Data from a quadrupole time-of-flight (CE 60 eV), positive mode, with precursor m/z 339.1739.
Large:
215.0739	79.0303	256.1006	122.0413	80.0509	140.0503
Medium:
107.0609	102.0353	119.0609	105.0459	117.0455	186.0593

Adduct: [M+H]+
Formula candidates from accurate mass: C15H28FO5P (+2.3 ppm), C20H22F4 (+2.5 ppm), C18H19FN6 (+3.3 ppm), C19H27ClO3 (+5.2 ppm), C16H29Cl2FN2 (-7.6 ppm); 42 CHNOPSFCl formulas within 10 ppm
Formula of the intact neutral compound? C18H19FN6
Which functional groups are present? tertiary amine; benzene ring; piperazine; aryl fluoride
Output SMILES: Fc1ccccc1-c1nnc2ccc(N3CCN(C4CC4)CC3)nn12
